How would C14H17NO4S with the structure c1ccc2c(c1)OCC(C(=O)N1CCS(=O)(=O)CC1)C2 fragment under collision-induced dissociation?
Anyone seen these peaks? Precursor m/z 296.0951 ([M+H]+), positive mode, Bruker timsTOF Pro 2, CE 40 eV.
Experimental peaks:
77.039 (5), 79.055 (7), 91.054 (3), 103.054 (5), 105.070 (100), 115.054 (3), 133.065 (76), 136.042 (6)
